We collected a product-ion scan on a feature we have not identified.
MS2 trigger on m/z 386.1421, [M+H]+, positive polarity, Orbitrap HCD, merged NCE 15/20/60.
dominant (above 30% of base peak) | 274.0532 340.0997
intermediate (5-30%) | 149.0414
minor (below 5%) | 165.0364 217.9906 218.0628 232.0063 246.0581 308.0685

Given [M+H]+, one obtains M = 386.1421 - 1.0073 = 385.1348 Da.
Of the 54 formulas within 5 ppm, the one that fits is C21H23NO4S (+0.1 ppm, RDBE 11).
Product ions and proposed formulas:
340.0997 C19H18NO3S+, loss of ethanol (C2H6O)
274.0532 C14H12NO3S+, loss of C7H12O
218.0628 C12H12NOS+, loss of C9H12O3
149.0414 C9H9S+, loss of C12H15NO4
Fragment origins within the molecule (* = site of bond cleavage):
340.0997 *C(=O)c1c(N2C(=O)C3C4C=CC(C4)C3C2=O)sc2c1CCC(C)C2
149.0414 *c1sc2c(c1*)CCC(C)C2
Our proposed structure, CCOC(=O)c1c(N2C(=O)C3C4C=CC(C4)C3C2=O)sc2c1CCC(C)C2, matches the formula C21H23NO4S.
